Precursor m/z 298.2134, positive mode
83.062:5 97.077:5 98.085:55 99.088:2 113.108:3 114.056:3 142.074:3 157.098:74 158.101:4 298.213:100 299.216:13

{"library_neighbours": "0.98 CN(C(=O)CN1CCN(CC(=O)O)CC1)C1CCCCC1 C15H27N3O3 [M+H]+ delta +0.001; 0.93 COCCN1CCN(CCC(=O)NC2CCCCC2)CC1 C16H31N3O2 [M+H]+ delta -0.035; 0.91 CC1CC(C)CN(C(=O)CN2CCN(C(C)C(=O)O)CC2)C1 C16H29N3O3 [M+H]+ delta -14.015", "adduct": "[M+H]+", "neutral_mass": "297.2052", "formula": "C15H27N3O3", "smiles": "CC1CC(C)CN(C(=O)CN2CCN(CC(=O)O)CC2)C1", "name": "2-{4-[2-(3,5-dimethylpiperidin-1-yl)-2-oxoethyl]piperazin-1-yl}acetic acid", "instrument": "Bruker timsTOF Pro 2", "collision_energy": "stepped 20/40/60 eV", "ccs": "177.1"}
